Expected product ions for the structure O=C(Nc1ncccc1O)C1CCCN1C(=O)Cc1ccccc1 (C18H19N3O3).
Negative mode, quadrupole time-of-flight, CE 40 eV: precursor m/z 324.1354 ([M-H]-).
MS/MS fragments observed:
m/z: 109.041 | I: 100 = C5H5N2O- / m/z: 119.025 | I: 9 = C6H3N2O- / m/z: 179.084 | I: 3 = C9H11N2O2- / m/z: 206.094 | I: 60 = C10H12N3O2- / m/z: 214.088 | I: 2 = C13H12NO2-
